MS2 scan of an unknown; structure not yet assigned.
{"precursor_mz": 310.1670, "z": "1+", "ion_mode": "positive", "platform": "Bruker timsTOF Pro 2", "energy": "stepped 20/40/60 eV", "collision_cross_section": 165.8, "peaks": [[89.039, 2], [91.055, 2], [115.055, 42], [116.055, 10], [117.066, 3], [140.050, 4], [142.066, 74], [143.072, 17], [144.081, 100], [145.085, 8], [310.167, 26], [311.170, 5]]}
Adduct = [M+H]+
Precursor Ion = C17H20N5O+
Formula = C17H19N5O
Groups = tertiary amine, benzene ring, pyridine, morpholine
Smiles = c1ccc2ncc(CN3CCOC(Cn4ccnn4)C3)cc2c1
